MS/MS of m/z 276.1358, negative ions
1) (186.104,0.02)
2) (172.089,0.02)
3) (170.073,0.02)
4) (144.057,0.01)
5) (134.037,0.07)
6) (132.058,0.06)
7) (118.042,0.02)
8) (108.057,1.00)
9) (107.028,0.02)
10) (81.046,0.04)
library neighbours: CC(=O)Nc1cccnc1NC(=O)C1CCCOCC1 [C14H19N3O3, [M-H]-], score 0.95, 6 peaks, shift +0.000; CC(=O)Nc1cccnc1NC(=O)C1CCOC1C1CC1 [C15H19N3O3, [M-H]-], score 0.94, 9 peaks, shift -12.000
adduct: [M-H]-
formula: C14H19N3O3
groups: amide, pyridine
smiles: CC(=O)Nc1cccnc1NC(=O)C1CCCOC1C
instrument: Bruker timsTOF Pro 2
collision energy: 60 eV
ccs: 166.5
